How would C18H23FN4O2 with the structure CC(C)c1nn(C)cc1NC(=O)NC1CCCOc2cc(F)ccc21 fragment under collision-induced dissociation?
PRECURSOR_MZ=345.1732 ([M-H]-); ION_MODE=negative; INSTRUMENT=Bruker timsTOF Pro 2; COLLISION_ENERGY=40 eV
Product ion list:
MZ = [95.027,111.025,123.080,138.035,138.106,139.022,163.056,178.030]
intensity = [5,100,39,33,28,9,22,12]
label = ["","C6H4FO-","","","","","C10H8FO-",""]
Collision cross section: 191.1
